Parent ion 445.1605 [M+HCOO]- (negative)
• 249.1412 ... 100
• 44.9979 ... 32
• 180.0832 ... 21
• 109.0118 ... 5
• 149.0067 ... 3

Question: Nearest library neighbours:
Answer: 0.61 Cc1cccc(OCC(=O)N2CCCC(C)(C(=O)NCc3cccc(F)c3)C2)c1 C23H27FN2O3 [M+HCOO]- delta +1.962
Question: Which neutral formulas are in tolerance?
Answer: C22H25FN2O2S (+0.5 ppm), C20H27F2O4P (+2.0 ppm), C9H22ClF5N10 (-3.7 ppm); 64 CHNOPSFCl formulas within 5 ppm
Question: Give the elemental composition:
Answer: C22H25FN2O2S
Question: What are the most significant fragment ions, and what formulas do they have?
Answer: 249.1412 C14H18FN2O-, 180.0832 C10H11FNO-, 149.0067 C8H5OS-, 109.0118 C6H5S-
Question: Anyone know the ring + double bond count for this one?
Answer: 11
Question: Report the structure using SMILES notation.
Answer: CC1(C(=O)NCc2cccc(F)c2)CCCN(C(=O)CSc2ccccc2)C1
Question: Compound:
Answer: N-[(3-FLUOROPHENYL)METHYL]-3-METHYL-1-[2-(PHENYLSULFANYL)ACETYL]PIPERIDINE-3-CARBOXAMIDE
Question: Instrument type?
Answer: Orbitrap ID-X
Question: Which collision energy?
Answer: NCE 60
